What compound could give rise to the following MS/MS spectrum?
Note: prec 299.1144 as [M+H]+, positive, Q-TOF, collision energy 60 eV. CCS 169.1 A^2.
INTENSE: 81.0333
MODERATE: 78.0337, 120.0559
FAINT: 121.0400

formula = C15H14N4O3
smiles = O=C(CCc1nc(-c2ccccn2)no1)NCc1ccco1
